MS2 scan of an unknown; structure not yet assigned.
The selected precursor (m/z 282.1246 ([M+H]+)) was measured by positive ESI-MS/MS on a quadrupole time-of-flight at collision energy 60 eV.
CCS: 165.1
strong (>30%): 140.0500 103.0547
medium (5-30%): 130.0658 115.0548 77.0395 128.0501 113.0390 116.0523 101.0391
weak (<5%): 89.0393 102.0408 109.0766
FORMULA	C16H15N3O2
SMILES	c1ccc2c(C(=O)O)cc(Cn3nc(C)cc3C)nc2c1
